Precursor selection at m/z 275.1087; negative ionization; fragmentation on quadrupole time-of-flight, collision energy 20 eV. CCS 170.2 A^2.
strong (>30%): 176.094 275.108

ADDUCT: [M-H]-
FORMULA: C12H16N6S
SMILES: Cn1c(CNc2nc(C3CC3)ns2)nnc1C1CC1
